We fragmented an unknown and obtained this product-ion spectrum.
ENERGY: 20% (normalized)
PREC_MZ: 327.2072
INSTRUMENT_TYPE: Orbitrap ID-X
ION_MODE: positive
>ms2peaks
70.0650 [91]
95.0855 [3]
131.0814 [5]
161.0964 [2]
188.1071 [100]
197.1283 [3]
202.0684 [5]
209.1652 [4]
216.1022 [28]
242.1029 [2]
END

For [M+H]+ the neutral molecule weighs 327.2072 - 1.0073 = 326.1999.
Against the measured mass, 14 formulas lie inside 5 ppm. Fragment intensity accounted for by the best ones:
C11H28FN6O2P +1.2 ppm, 95%
C20H26N2O2 +1.5 ppm, 97%
C10H24F2N8O2 +2.7 ppm, 96%
C10H27FN8OS -4.1 ppm, 84%
Formula C20H26N2O2 matches the most product ion signal (+1.5 ppm, 9 rings plus double bonds).
Fragments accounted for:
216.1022 C13H14NO2+, loss of C7H13N
209.1652 C12H21N2O+, loss of C8H6O
197.1283 C10H17N2O2+, loss of C10H10
188.1071 C12H14NO+, loss of C8H13NO
70.0650 C4H8N+, loss of C16H19NO2; pyrrolinium (proline/pyrrolidine immonium)
Pieces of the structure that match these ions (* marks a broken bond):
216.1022 *C(=O)C1CCCN1C(=O)Cc1ccccc1
209.1652 *N1CCCC1C(=O)NCC1(C2CC2)CC1
197.1283 *C(=O)N1CCCC1C(=O)NCC1(*)CC1
188.1071 *C1CCCN1C(=O)Cc1ccccc1
Best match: O=C(NCC1(C2CC2)CC1)C1CCCN1C(=O)Cc1ccccc1 [C20H26N2O2]
